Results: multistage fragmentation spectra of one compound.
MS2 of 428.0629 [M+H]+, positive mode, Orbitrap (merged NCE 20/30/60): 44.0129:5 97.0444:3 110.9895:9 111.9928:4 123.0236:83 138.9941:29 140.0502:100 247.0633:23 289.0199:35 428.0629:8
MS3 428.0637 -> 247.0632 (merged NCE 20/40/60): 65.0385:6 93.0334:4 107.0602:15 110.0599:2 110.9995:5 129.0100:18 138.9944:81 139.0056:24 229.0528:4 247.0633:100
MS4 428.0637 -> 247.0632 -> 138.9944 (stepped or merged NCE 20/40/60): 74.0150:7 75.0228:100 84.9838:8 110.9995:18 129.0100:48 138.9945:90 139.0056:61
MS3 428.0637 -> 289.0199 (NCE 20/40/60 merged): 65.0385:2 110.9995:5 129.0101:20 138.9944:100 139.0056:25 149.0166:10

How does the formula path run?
C21H16ClFN3O2S+ -(C8H4FNOS)-> C13H12ClN2O+ -(C6H8N2)-> C7H4ClO+
C21H16ClFN3O2S+ -(C7H6FNO)-> C14H10ClN2OS+
Question: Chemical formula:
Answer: C21H15ClFN3O2S
Question: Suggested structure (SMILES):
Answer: O=C(Nc1ccc(NC(=S)NC(=O)c2ccccc2F)cc1)c1cccc(Cl)c1
